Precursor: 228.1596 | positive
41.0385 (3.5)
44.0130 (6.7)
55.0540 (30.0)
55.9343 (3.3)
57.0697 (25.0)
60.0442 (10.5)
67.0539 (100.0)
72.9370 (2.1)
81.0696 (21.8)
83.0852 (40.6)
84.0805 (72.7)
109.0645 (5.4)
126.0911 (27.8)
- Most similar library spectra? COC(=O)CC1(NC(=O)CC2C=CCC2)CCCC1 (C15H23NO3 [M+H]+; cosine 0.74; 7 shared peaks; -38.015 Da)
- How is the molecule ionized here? [M+H]+
- Formula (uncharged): C12H21NO3
- Assign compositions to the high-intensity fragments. 126.0911 C7H12NO+; 84.0805 C5H10N+; 83.0852 C6H11+; 81.0696 C6H9+; 67.0539 C5H7+; 60.0442 C2H6NO+; 57.0697 C4H9+; 55.0540 C4H7+
- Equivalents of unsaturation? 3
- Identified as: 1-[(tert-butylcarbamoyl)methyl]cyclopentane-1-carboxylic acid
- 2D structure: CC(C)(C)NC(=O)CC1(C(=O)O)CCCC1
- Instrument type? Orbitrap ID-X
- Energy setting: NCE 60%
